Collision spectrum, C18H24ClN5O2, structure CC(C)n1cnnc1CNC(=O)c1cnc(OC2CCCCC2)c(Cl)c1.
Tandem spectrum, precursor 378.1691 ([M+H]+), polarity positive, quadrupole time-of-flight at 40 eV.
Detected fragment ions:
|| m/z || I(rel) || annotation ||
|| 155.985 || 999 || C6H3ClNO2+ ||
|| 99.067 || 189 || C3H7N4+ ||
|| 141.114 || 61 || C6H13N4+ ||
|| 127.990 || 50 || C5H3ClNO+ ||
|| 254.045 || 40 || C9H9ClN5O2+ ||
|| 82.041 || 36 || C3H4N3+ ||
CCS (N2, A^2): 205.2
